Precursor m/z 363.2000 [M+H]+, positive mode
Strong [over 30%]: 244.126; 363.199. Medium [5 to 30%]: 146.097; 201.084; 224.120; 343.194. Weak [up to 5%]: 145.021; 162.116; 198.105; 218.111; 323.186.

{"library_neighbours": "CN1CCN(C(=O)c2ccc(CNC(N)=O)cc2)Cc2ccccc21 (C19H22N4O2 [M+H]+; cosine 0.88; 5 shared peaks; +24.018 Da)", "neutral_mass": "362.1918", "candidate_formulas": "C14H22N10O2 (0.0 ppm), C19H24F2N4O (+2.5 ppm), C9H22F4N10O (+3.6 ppm), C13H26N6O6 (+3.7 ppm); 47 CHNOPSFCl formulas within 10 ppm", "formula": "C19H24F2N4O", "smiles": "CC(C)Cn1ncc(C(=O)N2CCN(C)c3ccccc3C2)c1C(F)F", "instrument": "Bruker timsTOF Pro 2", "collision_energy": "20 eV", "ccs": "182.4"}
